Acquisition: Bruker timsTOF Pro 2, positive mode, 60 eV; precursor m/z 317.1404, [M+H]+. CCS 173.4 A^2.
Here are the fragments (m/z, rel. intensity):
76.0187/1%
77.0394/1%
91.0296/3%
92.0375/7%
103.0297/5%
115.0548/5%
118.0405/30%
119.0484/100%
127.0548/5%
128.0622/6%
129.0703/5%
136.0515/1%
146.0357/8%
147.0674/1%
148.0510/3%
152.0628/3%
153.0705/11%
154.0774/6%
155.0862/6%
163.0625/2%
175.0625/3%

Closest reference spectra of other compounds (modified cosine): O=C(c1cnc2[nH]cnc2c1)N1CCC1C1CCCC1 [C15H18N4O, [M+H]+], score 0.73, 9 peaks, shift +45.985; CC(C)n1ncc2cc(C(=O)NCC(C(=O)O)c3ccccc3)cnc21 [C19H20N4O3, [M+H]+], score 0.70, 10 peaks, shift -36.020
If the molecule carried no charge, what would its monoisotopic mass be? 316.1324
Which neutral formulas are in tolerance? C11H18ClFN8 (+1.3 ppm), C10H25ClN4O3S (-1.5 ppm), C19H16N4O (+2.3 ppm), C18H21ClN2O (-3.5 ppm), C13H23F3O3S (+3.6 ppm); 47 CHNOPSFCl formulas within 10 ppm
Deduce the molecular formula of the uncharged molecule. C19H16N4O
Ion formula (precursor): C19H17N4O+
Annotated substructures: amide, benzene ring, pyridine, imidazole
Canonical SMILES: O=C(NCCc1cccc2ccccc12)c1cnc2[nH]cnc2c1
